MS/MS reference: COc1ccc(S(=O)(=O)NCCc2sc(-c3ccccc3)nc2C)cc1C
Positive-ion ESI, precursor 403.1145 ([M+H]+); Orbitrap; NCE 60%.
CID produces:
30-100%: m/z 91.0538; 137.0593; 149.0706; 189.0605
5-30%: m/z 99.0259; 109.0644; 139.0750; 202.0681
